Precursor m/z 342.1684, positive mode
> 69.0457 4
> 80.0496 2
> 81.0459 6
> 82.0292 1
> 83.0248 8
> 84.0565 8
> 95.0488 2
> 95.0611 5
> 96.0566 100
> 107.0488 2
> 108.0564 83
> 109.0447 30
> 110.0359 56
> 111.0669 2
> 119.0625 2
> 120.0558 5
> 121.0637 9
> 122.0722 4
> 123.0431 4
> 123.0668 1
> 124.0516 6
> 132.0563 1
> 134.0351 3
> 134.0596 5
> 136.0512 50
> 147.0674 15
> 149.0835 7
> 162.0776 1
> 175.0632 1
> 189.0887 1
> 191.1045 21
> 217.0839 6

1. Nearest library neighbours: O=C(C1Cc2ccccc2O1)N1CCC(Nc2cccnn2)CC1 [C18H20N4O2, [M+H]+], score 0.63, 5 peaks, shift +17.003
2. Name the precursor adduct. [M+H]+
3. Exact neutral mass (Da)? 341.1600
4. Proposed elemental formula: C16H19N7O2
5. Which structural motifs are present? amide; methoxy; benzene ring; pyrazole
6. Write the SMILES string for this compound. c1ccc(OC)c(NC(=O)c2c(C)n[nH]c2NCc2cnn(C)n2)c1
7. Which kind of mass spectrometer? Bruker timsTOF Pro 2
8. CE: 60 eV
9. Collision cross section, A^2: 186.2
